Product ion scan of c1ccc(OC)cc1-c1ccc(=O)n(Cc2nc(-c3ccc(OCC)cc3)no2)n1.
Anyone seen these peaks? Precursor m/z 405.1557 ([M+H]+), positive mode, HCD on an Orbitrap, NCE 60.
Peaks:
medium (5-30%):
129.069 136.075 144.056 144.068 [C9H8N2+] 149.047 156.068 [C10H8N2+] 160.075 183.055 [C11H7N2O+] 184.063 [C11H8N2O+] 186.054 [C11H8NO2+] 188.070 [C11H10NO2+] 214.074 [C12H10N2O2+]
tall (30-100%):
172.063 [C10H8N2O+] 187.086 [C11H11N2O+] 200.058 [C11H8N2O2+] 215.081 [C12H11N2O2+]
